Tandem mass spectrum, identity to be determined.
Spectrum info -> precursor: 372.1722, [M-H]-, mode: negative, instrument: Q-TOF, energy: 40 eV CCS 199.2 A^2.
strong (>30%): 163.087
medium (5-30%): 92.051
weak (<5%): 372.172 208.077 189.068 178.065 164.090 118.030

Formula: C23H23N3O2
Smiles: CCNC(=O)c1cccc(NC(=O)CNc2ccccc2-c2ccccc2)c1
